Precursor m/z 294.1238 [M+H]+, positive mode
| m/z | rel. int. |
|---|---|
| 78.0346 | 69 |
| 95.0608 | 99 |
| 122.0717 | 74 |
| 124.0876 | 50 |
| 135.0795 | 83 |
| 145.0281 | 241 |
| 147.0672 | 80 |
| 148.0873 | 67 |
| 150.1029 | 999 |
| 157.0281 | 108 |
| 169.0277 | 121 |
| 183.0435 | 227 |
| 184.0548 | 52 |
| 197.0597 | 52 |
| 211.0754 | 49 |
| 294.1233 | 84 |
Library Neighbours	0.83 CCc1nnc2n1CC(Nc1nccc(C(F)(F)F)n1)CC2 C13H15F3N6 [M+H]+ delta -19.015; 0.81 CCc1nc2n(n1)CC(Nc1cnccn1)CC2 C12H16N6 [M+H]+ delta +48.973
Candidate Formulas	C10H15N9S (-2.0 ppm), C14H19ClF3N (+2.4 ppm), C9H19N5O4S (+2.6 ppm), C12H16ClN7 (+3.2 ppm), C9H20ClN7S (-8.3 ppm); 28 CHNOPSFCl formulas within 10 ppm
Formula	C12H16ClN7
Fragments	183.0435 C7H8ClN4+, 169.0277 C6H6ClN4+, 157.0281 C5H6ClN4+, 150.1029 C8H12N3+, 147.0672 C7H7N4+, 145.0281 C4H6ClN4+, 135.0795 C7H9N3+, 95.0608 C5H7N2+
Smiles	n12nc(CC)nc1CCC(Nc1ncnc(N)c1Cl)C2
Name	5-chloro-N4-{2-ethyl-5H,6H,7H,8H-[1,2,4]triazolo[1,5-a]pyridin-6-yl}pyrimidine-4,6-diamine
Instrument	Bruker timsTOF Pro 2
Collision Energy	40 eV
Ccs	169.7
